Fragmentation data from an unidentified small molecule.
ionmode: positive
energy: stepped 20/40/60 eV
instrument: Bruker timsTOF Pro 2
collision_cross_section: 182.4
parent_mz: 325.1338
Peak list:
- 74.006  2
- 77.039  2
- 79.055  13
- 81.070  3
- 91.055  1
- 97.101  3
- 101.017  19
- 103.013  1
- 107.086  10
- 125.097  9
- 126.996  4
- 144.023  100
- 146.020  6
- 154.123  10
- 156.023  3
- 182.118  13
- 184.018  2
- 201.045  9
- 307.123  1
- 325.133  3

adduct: [M+H]+
formula: C14H20N4O3S
smiles: NC(=O)c1cnc(NC(=O)CNC(=O)CCC2CCCC2)s1
name: 2-[2-(3-cyclopentylpropanamido)acetamido]-1,3-thiazole-5-carboxamide
